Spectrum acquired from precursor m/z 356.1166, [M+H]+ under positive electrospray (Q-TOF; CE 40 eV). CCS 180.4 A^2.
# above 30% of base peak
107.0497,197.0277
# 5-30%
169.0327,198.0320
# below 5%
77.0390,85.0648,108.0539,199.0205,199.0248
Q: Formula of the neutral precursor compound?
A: C16H21NO6S
Q: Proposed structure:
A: Cc1ccc(S(C)(=O)=O)cc1C(=O)N(CC(=O)O)C1CCOCC1
